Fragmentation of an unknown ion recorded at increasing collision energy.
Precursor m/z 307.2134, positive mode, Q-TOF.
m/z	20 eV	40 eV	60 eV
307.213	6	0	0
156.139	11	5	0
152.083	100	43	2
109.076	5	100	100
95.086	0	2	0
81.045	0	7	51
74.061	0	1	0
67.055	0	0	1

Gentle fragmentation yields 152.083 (C7H10N3O+) as the main ion, while stronger fragmentation makes 109.076 (C6H9N2+) the main ion.
1. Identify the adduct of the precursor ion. [M+H]+
2. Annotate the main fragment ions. 156.139 C9H18NO+, 152.083 C7H10N3O+, 109.076 C6H9N2+, 81.045 C4H5N2+
3. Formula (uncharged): C16H26N4O2
4. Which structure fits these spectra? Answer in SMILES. CCn1ccnc1CNC(=O)N1CCOCC(C2CCC2)C1
